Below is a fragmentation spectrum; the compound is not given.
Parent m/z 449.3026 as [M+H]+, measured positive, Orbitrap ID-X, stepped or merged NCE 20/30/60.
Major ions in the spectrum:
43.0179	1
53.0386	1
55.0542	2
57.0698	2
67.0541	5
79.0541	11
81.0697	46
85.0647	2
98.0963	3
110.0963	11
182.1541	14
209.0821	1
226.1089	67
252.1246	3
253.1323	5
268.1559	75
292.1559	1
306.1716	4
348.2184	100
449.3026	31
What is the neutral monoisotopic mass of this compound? 448.2951. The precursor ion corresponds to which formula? C26H37N6O+. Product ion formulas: 348.2184 C21H26N5+, 268.1559 C15H18N5+, 226.1089 C12H12N5+. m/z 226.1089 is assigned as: C12H12N5+. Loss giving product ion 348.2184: C5H11NO. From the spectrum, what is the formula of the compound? C26H36N6O. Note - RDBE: 12. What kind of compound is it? Benzopyrazoles / Indazoles. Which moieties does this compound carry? secondary amine, benzene ring, pyrazole, pyrimidine. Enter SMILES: CC(C)c1c2cc(-c3ccnc(NC4CCC(NC5CCOCC5)CC4)n3)ccc2nn1C.
